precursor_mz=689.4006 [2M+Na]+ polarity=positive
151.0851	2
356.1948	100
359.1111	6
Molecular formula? C18H27N3O3. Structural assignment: CC(C)COc1ccccc1CNC(=O)NCC(=O)N1CCCC1. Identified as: 1-{[2-(2-methylpropoxy)phenyl]methyl}-3-[2-oxo-2-(pyrrolidin-1-yl)ethyl]urea. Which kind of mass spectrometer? Bruker timsTOF Pro 2. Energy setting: 40 eV. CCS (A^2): 265.2.
